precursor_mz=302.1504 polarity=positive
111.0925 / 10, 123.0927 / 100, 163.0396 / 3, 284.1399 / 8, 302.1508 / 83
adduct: [M+H]+
neutral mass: 301.1426
candidate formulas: C11H22F3N3OS (-1.5 ppm), C16H19N3O3 (+1.6 ppm), C8H23N5O5S (+3.8 ppm), C11H25F2N3S2 (-8.9 ppm); 31 CHNOPSFCl formulas within 10 ppm
formula: C16H19N3O3
neutral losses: H2O (water) to 284.1399
smiles: Cc1ccc(C(=O)NCc2c(C)nn(C)c2C)cc1C(=O)O
instrument: Bruker timsTOF Pro 2
collision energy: 20 eV
ccs: 179.2
